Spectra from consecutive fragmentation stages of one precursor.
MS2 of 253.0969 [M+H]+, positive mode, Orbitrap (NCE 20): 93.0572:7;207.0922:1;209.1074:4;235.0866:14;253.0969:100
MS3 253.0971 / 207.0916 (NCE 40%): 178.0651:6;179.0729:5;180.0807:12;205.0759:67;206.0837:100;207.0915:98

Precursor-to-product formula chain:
C15H13N2O2+, minus CH2O2 gives C14H11N2+
1. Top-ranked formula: C15H12N2O2
2. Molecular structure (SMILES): O=C(O)c1cc2ccccc2n1Cc1ccncc1
